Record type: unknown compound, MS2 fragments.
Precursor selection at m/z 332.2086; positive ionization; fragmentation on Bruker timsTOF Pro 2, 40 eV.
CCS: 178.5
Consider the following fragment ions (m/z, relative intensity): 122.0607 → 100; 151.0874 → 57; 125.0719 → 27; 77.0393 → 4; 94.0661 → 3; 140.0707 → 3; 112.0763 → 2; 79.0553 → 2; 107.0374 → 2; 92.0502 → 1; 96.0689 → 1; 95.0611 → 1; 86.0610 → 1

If [M+H]+ is correct, the neutral compound is 332.2086 - 1.0073 = 331.2013 Da.
The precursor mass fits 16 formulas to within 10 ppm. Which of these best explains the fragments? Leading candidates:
C17H25N5O2 +1.5 ppm, 100%
C14H26FN5O3 -1.9 ppm, 100%
C15H30N3O3P -3.5 ppm, 100%
Tie-break: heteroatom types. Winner C17H25N5O2 (+1.5 ppm, RDBE 8); runner-up C14H26FN5O3 needs more element kinds.
Peak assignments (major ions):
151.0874 C8H11N2O+, loss of C9H15N3O
125.0719 C6H9N2O+, loss of C11H17N3O
122.0607 C7H8NO+, loss of C10H18N4O
77.0393 C6H5+, loss of C11H21N5O2
Pretty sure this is [(6-methoxypyridin-2-yl)methyl]({[(2S,3S)-4-methyl-3-(1-methyl-1H-pyrazol-5-yl)morpholin-2-yl]methyl})amine, C17H25N5O2, SMILES COc1cccc(CNCC2OCCN(C)C2c2ccnn2C)n1.
